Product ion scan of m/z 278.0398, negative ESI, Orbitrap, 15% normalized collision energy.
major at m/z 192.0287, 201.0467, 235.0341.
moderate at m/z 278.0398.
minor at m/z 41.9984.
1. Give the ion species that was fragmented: [M-H]-
2. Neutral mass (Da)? 279.0478
3. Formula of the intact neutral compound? C12H10FN3O2S
4. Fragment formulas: 235.0341 C11H8FN2OS-; 192.0287 C10H7FNS-
5. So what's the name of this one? TPCA-1
6. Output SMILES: NC(=O)Nc1sc(-c2ccc(F)cc2)cc1C(N)=O
